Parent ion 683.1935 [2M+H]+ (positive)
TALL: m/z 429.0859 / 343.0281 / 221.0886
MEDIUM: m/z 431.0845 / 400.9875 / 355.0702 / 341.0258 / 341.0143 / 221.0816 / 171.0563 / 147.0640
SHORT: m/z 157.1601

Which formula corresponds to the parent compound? C18H16ClN3O2. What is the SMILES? COc1cc(Cl)c(C)cc1NC(=O)c1cccc(-n2cccn2)c1. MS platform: Bruker timsTOF Pro 2. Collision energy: 40 eV. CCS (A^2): 238.6.
